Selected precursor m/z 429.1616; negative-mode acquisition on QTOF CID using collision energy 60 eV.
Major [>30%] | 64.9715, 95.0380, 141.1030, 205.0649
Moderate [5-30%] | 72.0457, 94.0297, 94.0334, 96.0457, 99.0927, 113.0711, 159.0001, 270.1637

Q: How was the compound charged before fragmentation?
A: [M-H]-
Q: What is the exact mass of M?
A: 430.1675
Q: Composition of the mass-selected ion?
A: C21H25N4O4S-
Q: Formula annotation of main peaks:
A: 205.0649 C7H13N2O3S-; 141.1030 C7H13N2O-; 94.0297 C5H4NO-; 72.0457 C3H6NO-; 64.9715 HO2S-
Q: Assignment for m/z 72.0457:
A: C3H6NO-
Q: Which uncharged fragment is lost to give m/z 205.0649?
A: C14H12N2O
Q: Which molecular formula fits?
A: C21H26N4O4S
Q: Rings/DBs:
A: 11
Q: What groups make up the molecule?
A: amide; sulfonamide; benzene ring; indole
Q: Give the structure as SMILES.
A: c1cccc2[nH]cc(CCC(=O)N3CCCN(S(=O)(=O)c4c(C)noc4C)CC3)c12
